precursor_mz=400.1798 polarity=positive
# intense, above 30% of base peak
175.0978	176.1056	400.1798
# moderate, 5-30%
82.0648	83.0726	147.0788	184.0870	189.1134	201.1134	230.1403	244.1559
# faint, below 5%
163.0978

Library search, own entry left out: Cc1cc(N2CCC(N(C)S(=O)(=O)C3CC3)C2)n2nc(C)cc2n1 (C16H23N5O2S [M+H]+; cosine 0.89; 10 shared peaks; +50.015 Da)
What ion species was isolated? [M+H]+
Neutral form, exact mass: 399.1729
Write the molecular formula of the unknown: C20H25N5O2S
Tentative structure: Cc1cc(N2CCC(N(C)S(=O)(=O)Cc3ccccc3)C2)n2nc(C)cc2n1
Instrument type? Orbitrap ID-X
Which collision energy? merged NCE 20/45/60
